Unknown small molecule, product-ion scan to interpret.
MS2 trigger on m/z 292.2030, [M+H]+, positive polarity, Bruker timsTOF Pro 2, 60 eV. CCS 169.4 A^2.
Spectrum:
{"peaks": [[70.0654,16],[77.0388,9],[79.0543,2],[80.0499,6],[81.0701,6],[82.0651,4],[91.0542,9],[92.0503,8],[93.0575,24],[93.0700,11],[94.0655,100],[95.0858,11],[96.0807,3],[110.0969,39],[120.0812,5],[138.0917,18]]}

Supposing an [M+H]+ ion, M works out to 292.2030 - 1.0073 = 291.1957 Da.
Accurate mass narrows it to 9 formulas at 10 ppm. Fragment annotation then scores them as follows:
C9H25N9S +1.2 ppm, 88%
C16H25N3O2 +3.6 ppm, 100%
C11H23F2N7 -8.8 ppm, 88%
C9H22FN9O +8.9 ppm, 88%
On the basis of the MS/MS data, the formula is C16H25N3O2 (+3.6 ppm; 6 rings and double bonds).
Identify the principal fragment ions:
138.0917 C8H12NO+, loss of C8H14N2O
110.0969 C7H12N+, loss of C9H14N2O2
94.0655 C6H8N+, loss of C10H18N2O2
93.0575 C6H7N+, loss of C10H19N2O2
70.0654 C4H8N+, loss of C12H18N2O2; pyrrolinium (proline/pyrrolidine immonium)
The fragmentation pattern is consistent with O=C(NC1CC1)C1CCCN1C(=O)C1CC2CCC1NC2, formula C16H25N3O2.
